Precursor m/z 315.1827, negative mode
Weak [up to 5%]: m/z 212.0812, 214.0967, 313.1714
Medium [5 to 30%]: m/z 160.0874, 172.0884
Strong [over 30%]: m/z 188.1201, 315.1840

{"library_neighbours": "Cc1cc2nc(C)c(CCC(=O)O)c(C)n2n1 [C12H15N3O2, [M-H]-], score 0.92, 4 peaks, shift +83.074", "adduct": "[M-H]-", "neutral_mass": "316.1899", "formula": "C17H24N4O2", "fragments": "214.0967 C12H12N3O-; 188.1201 C11H14N3-; 172.0884 C10H10N3-; 160.0874 C9H10N3-", "smiles": "Cc1cc2nc(C)c(CCC(=O)NCC(O)C3CC3)c(C)n2n1", "name": "N-(2-cyclopropyl-2-hydroxyethyl)-3-{2,5,7-trimethylpyrazolo[1,5-a]pyrimidin-6-yl}propanamide", "instrument": "Bruker timsTOF Pro 2", "collision_energy": "stepped 20/40/60 eV", "ccs": "184.0"}
